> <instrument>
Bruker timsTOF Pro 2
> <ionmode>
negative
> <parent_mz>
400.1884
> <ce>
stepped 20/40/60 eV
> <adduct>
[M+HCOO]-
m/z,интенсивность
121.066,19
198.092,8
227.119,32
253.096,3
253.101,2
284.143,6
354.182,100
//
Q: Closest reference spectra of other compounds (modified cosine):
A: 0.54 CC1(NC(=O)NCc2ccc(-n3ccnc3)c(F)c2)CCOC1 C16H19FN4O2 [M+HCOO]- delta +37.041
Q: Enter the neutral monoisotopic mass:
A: 355.1896
Q: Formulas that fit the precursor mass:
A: C13H25N9OS (-0.2 ppm), C20H25N3O3 (+1.7 ppm), C13H22FN9O2 (+6.0 ppm); 45 CHNOPSFCl formulas within 10 ppm
Q: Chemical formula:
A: C20H25N3O3
Q: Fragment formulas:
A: 354.182 C20H24N3O3-; 227.119 C14H15N2O-; 198.092 C13H12NO-; 121.066 C8H9O-
Q: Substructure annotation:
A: alcohol; urea; benzene ring; pyridine; pyrrolidine
Q: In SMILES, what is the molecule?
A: Cc1cccc(Oc2cc(CNC(=O)N3CCC(C)(O)C3)ccn2)c1C
